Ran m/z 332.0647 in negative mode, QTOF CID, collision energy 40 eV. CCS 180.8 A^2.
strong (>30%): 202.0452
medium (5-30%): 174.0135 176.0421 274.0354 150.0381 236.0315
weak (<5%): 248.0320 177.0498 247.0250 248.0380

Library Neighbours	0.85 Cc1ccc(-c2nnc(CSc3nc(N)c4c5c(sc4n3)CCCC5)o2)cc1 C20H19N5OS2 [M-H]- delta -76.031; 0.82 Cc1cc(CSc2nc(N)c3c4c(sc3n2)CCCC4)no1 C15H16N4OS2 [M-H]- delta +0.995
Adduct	[M-H]-
Formula	C14H15N5OS2
Smiles	Cc1nnc(CSc2nc(N)c3c4c(sc3n2)CCCC4)o1
